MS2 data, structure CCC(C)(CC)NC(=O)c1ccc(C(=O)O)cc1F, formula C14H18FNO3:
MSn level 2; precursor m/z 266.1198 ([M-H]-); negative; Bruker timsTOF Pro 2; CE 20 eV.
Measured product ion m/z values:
high | 222.130 [C13H17FNO-] / 266.120 [C14H17FNO3-]
mid | 117.022 [C7H3NO-] / 202.124 [C13H16NO-]
Ion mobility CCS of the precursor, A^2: 170.9
